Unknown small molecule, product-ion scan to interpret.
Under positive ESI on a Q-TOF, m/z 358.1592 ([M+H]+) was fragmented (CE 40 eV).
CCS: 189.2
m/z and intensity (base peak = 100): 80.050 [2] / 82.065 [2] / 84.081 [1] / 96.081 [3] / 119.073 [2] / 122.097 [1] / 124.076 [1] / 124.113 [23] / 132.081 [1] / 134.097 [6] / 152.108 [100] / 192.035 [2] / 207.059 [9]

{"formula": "C19H23N3O2S", "smiles": "COc1ccccc1-c1csc(NC(=O)C2CCN(C3CC3)CC2)n1"}
